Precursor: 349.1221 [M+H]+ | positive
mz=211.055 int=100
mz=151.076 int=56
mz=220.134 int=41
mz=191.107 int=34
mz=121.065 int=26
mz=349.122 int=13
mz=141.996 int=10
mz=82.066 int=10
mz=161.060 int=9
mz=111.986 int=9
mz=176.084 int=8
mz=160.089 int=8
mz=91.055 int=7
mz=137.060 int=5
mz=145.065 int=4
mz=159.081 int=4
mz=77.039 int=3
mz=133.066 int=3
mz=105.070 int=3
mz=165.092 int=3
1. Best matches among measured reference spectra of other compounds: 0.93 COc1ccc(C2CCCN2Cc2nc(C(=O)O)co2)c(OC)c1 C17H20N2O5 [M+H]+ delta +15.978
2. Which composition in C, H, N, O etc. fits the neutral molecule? C17H20N2O4S
3. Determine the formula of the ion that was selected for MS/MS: C17H21N2O4S+
4. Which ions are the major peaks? 220.134 C13H18NO2+, 191.107 C12H15O2+, 151.076 C9H11O2+
5. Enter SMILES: COc1ccc(C2CCCN2Cc2nc(C(=O)O)cs2)c(OC)c1
6. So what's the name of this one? 2-{[2-(2,4-dimethoxyphenyl)pyrrolidin-1-yl]methyl}-1,3-thiazole-4-carboxylic acid
7. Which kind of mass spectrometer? Bruker timsTOF Pro 2
8. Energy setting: stepped 20/40/60 eV
9. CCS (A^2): 178.2
